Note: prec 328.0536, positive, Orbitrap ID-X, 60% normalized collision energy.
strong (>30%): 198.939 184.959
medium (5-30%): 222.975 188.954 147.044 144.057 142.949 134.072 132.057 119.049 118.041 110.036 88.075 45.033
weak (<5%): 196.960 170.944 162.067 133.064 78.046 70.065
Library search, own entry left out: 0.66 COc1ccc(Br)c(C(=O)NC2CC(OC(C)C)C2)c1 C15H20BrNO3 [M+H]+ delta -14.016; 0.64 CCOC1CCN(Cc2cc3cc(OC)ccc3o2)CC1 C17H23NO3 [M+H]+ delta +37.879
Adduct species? [M+H]+
Which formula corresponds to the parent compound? C14H18BrNO3
Top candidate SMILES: CCCOc1ccc(Br)cc1C(=O)N1CCOCC1
